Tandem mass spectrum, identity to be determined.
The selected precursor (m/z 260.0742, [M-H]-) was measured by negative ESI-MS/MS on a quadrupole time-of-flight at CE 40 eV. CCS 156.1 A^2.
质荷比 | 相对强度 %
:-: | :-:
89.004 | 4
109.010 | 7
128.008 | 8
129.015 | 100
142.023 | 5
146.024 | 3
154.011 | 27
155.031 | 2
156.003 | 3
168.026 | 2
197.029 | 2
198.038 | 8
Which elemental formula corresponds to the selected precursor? C11H12F2NO4-. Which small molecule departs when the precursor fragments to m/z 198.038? C2H6O2. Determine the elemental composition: C11H13F2NO4. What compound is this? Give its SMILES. Fc1c(O)ccc(C(=O)NC(CO)COC)c1F. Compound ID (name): 2,3-difluoro-4-hydroxy-N-(1-hydroxy-3-methoxypropan-2-yl)benzamide.
